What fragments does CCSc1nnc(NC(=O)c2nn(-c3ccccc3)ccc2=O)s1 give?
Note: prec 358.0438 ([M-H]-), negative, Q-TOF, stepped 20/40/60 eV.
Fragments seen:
mz,intensity,formula
116.0508,6,
144.0456,100,
171.0566,8,C10H7N2O-
212.9912,6,
239.0574,19,
358.0425,25,C15H12N5O2S2-
